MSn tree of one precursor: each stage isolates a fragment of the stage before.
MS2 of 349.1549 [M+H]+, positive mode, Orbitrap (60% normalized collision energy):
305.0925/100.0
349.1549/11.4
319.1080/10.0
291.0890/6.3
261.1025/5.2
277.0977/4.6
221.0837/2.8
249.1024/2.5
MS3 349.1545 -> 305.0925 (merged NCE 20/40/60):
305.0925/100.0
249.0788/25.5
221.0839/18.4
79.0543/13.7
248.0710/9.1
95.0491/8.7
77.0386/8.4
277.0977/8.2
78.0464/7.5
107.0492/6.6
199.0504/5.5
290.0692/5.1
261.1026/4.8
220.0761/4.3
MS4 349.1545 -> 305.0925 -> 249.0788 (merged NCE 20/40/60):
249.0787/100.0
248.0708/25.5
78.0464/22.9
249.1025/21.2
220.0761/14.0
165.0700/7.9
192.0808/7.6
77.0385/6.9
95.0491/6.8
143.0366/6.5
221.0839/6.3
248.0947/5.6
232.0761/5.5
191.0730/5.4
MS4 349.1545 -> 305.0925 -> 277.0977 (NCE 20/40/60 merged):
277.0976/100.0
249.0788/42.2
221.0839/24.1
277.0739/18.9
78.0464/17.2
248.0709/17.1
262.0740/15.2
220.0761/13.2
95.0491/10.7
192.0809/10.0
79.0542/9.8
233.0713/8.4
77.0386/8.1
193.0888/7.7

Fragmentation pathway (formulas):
C21H21N2O3+ -(C3H8)-> C18H13N2O3+ -(C2H2NO)-> C16H11NO2+
C21H21N2O3+ -(C3H8)-> C18H13N2O3+ -(CO)-> C17H13N2O2+
{"formula": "C21H20N2O3", "smiles": "CCN(CC)c1ccc2cc(-c3nc4cc(C)ccc4o3)c(=O)oc2c1"}
